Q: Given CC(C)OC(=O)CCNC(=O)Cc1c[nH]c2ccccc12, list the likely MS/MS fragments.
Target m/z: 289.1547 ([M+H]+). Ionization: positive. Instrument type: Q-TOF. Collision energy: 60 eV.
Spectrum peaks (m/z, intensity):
Intense, > 30 % at m/z 130.066 [C9H8N+].
Moderate, 5–30 % at m/z 77.039 [C6H5+]	103.055.
Faint, ≤ 5 % at m/z 128.050 [C9H6N+].
Ion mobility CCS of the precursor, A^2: 171.9
